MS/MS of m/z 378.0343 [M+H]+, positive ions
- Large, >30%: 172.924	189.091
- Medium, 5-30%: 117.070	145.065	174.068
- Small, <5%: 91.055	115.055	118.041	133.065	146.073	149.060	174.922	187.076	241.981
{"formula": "C17H16BrNO4", "fragments": "241.981 C9H9BrNO2+; 189.091 C12H13O2+; 174.068 C11H10O2+; 172.924 C5H2BrO2+; 149.060 C9H9O2+; 145.065 C10H9O+; 133.065 C9H9O+; 117.070 C9H9+", "smiles": "O=C(c1occc1Br)N1CCCC1c1cccc2c1OCCO2", "instrument": "Bruker timsTOF Pro 2", "collision_energy": "40 eV", "ccs": "168.1"}
